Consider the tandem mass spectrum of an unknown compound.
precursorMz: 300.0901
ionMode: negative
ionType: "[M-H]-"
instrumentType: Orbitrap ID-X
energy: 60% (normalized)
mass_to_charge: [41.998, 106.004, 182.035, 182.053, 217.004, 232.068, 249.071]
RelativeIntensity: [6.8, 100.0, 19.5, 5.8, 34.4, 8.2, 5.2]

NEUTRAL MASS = 301.0982
PRECURSOR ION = C16H15ClN3O-
FORMULA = C16H16ClN3O
GROUPS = aniline nitrogen, nitrile, benzene ring, aryl chloride
NAME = 2-(2-chlorophenyl)-5-(cyclohexylamino)-1,3-oxazole-4-carbonitrile
SMILES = N#Cc1nc(-c2ccccc2Cl)oc1NC1CCCCC1
